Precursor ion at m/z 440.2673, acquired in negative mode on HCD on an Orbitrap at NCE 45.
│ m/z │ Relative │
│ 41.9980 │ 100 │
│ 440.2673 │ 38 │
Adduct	[M-H]-
Diagnostic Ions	41.9980 = cyanate
Formula	C24H35N5O3
Groups	amide; tertiary amine; pyridine; piperidine; pyrrolidine; pyrimidine
Smiles	C1CN(C(=O)c2cc(C(C)C)nc3c2c(=O)[nH]c(=O)n3CC(C)C)C2(C1)CCN(C)CC2
